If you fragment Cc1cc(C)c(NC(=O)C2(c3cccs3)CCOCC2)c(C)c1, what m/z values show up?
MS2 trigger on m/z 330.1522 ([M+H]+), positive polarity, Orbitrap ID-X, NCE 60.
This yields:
strong (>30%): 109.010 137.042 123.026 97.010
medium (5-30%): 111.026 167.053 83.049 149.042 139.021 139.057 103.054 134.096
weak (<5%): 58.995 55.054 67.054 115.054 119.085 134.018 105.070 91.054
